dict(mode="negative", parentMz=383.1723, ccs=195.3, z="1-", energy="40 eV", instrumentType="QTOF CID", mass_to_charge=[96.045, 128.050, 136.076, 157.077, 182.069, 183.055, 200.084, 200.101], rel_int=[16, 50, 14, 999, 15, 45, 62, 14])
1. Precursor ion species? [M+HCOO]-
2. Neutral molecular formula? C19H22N4O2
3. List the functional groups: urea, benzene ring, pyridine
4. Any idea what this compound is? 3-[1-(3,5-dimethyl-1,2-oxazol-4-yl)propyl]-1-[(quinolin-6-yl)methyl]urea
5. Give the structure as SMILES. CCC(NC(=O)NCc1ccc2ncccc2c1)c1c(C)noc1C
